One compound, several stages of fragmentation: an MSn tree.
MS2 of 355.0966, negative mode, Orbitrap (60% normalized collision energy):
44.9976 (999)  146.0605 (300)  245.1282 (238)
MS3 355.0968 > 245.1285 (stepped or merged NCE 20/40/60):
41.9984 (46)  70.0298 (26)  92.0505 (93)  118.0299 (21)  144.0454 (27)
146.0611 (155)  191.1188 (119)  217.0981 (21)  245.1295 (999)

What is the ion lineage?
C15H19N2O6S- -(CH2O4S)-> C14H17N2O2-
Question: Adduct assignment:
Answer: [M+HCOO]-
Question: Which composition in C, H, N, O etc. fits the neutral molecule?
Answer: C14H18N2O4S
Question: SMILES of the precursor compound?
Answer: CC(C)CNC(=O)c1cccc(N2C(=O)CCS2(=O)=O)c1
